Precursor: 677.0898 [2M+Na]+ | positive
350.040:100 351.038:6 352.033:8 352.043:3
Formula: C16H13N3OS2
Fragments: 350.040 C16H13N3NaOS2+
Instrument: Bruker timsTOF Pro 2
Collision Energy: 40 eV
Ccs: 246.9
